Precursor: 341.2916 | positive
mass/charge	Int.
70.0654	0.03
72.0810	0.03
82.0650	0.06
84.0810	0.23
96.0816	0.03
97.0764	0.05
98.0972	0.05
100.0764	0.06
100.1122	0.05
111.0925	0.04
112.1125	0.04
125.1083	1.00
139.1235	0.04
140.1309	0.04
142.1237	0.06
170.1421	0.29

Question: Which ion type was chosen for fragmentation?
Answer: [M+H]+
Question: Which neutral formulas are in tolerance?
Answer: C18H36N4O2 (+1.5 ppm), C11H33FN10O (+6.0 ppm), C14H32N10 (+9.4 ppm); 5 CHNOPSFCl formulas within 10 ppm
Question: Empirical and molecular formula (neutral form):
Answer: C18H36N4O2
Question: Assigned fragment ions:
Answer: 170.1421 C9H18N2O+; 142.1237 C8H16NO+; 125.1083 C7H13N2+; 100.1122 C6H14N+; 100.0764 C5H10NO+; 98.0972 C6H12N+; 84.0810 C5H10N+; 82.0650 C5H8N+
Question: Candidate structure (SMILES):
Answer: CCC1CN(C(C)C(=O)N2CCN(CC)CC2)CCN1CC(C)O
Question: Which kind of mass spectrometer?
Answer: Bruker timsTOF Pro 2
Question: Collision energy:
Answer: 60 eV
Question: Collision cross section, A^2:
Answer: 186.8
